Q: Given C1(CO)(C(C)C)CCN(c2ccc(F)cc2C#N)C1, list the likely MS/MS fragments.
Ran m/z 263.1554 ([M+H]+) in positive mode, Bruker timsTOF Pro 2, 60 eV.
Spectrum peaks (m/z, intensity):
mass|I(rel)|label
187.068|51|C11H8FN2+
185.064|74|C12H8FN+
148.033|42|
147.036|100|C8H4FN2+
146.048|49|
122.040|41|C7H5FN+
120.025|71|C7H3FN+
95.030|41|C6H4F+
